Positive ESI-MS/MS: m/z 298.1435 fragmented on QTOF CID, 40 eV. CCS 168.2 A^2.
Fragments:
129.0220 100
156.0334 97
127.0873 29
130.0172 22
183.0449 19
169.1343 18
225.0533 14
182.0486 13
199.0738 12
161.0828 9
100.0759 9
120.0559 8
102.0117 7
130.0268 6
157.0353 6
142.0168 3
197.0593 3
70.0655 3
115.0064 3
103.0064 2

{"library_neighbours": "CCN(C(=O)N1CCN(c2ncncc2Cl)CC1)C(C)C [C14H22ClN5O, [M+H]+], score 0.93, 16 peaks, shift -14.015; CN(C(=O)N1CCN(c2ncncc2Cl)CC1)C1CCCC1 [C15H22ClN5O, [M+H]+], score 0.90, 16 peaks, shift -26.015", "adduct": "[M+H]+", "neutral_mass": "297.1356", "candidate_formulas": "C13H20ClN5O (+2.0 ppm), C12H24ClNO5 (+6.5 ppm), C10H20FN3O6 (+8.8 ppm); 28 CHNOPSFCl formulas within 10 ppm", "formula": "C13H20ClN5O", "name": "4-(5-chloropyrimidin-4-yl)-N-methyl-N-(propan-2-yl)piperazine-1-carboxamide", "smiles": "CC(C)N(C)C(=O)N1CCN(c2ncncc2Cl)CC1"}
